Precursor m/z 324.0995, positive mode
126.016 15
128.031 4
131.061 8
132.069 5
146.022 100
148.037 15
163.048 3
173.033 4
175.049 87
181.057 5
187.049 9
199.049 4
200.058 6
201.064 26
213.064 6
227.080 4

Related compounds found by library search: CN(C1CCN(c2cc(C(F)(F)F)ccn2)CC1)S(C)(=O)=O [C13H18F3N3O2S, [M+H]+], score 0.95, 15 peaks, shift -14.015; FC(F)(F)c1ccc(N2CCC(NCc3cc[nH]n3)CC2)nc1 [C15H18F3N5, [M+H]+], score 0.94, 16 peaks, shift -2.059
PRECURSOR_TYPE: [M+H]+
Which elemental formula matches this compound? C12H16F3N3O2S
Deduce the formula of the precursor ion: C12H17F3N3O2S+
Assign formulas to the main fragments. 201.064 C9H8F3N2+; 175.049 C7H6F3N2+; 146.022 C6H3F3N+
Molecular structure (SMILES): FC(F)(F)c1ccc(N2CCC(NS(C)(=O)=O)CC2)nc1
Which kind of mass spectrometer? Bruker timsTOF Pro 2
Collision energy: 60 eV
Collision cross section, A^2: 162.8
